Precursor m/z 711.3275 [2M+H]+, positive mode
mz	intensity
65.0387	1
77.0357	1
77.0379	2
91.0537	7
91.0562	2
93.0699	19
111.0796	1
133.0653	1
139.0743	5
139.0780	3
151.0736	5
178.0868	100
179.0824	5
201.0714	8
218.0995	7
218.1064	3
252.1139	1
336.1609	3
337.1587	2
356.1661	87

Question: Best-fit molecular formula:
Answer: C18H23F2NO4
Question: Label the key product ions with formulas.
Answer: 178.0868 C10H12NO2+, 93.0699 C7H9+, 91.0537 C7H7+
Question: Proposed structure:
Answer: CCOc1cccc(CNC(=O)C2CC23CCOCC3)c1OC(F)F
Question: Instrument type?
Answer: Bruker timsTOF Pro 2
Question: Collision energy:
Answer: stepped 20/40/60 eV
Question: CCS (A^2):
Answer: 264.8
